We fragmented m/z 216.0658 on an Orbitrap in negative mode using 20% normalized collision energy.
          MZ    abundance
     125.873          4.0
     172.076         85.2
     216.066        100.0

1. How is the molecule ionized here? [M-H]-
2. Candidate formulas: C6H12N5O2P (+1.0 ppm), C10H13F2NS (-2.8 ppm), C12H11NO3 (-3.8 ppm); 5 CHNOPSFCl formulas within 5 ppm
3. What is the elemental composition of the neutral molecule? C12H11NO3
4. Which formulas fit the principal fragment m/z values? 172.076 C11H10NO-
5. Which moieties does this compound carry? carboxylic acid, benzene ring, pyridine
6. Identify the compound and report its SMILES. Cc1cc(C)c2[nH]cc(C(=O)O)c(=O)c2c1
7. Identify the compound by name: 6,8-Dimethyl-4-hydroxyquinoline-3-carboxylic acid
